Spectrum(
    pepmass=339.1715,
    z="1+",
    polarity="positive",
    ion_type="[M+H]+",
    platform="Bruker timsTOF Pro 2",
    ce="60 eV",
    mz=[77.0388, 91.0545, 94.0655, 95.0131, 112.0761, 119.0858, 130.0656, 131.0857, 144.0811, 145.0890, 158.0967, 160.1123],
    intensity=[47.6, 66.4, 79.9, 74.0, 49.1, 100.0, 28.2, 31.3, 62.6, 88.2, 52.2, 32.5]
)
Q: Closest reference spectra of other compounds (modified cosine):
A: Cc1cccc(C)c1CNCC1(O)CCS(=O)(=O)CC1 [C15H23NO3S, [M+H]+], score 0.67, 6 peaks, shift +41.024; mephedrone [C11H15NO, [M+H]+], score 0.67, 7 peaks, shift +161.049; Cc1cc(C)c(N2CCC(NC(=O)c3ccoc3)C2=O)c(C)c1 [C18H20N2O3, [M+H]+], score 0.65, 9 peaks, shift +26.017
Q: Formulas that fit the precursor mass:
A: C20H22N2O3 (+3.5 ppm), C13H27FN4OS2 (+9.4 ppm), C14H27FN2O4S (-9.9 ppm); 45 CHNOPSFCl formulas within 10 ppm
Q: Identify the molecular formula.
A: C20H22N2O3
Q: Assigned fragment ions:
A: 158.0967 C11H12N+, 145.0890 C10H11N+, 144.0811 C10H10N+, 119.0858 C9H11+, 91.0545 C7H7+
Q: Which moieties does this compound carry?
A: tertiary amine, benzene ring, morpholine, furan
Q: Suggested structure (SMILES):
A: Cc1ccc(C2CN(Cc3cc(-c4ccco4)on3)CCO2)c(C)c1
